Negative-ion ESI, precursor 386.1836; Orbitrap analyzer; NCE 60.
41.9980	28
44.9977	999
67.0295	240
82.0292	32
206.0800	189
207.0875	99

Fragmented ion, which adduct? [M+HCOO]-. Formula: C18H23N5O2. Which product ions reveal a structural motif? 41.9980 = cyanate. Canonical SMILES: Cc1ccc(N2CCN(CC(=O)NCCCn3ccnc3)C2=O)cc1.
